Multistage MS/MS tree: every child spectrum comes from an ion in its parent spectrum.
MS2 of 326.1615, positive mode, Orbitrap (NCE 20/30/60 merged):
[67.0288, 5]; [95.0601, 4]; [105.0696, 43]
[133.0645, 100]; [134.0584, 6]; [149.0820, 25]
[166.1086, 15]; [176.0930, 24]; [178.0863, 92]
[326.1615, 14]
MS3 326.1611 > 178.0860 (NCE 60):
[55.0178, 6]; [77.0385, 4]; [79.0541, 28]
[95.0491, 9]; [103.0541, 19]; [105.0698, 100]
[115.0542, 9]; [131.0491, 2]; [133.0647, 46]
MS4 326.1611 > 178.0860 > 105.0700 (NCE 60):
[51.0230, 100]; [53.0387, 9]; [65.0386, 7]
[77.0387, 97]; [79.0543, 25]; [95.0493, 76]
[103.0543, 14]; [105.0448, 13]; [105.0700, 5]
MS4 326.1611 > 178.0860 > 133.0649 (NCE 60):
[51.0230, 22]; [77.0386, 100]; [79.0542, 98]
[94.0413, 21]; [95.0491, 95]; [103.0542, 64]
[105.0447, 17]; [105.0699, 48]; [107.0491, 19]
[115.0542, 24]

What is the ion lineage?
C17H20N5O2+ -(C7H8N4)-> C10H12NO2+ -(C2H3NO2)-> C8H9+
C17H20N5O2+ -(C7H8N4)-> C10H12NO2+ -(CH3NO)-> C9H9O+
How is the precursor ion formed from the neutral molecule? [M+H]+
Assigned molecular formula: C17H19N5O2
In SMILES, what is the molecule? CCc1nn(C)c2n[nH]c(NC(=O)C3CCc4cccc(O)c43)c12
Structure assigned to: N-{4-ethyl-6-methyl-1H,6H-[1,2]diazolo[3,4-c]pyrazol-3-yl}-7-hydroxy-2,3-dihydro-1H-indene-1-carboxamide
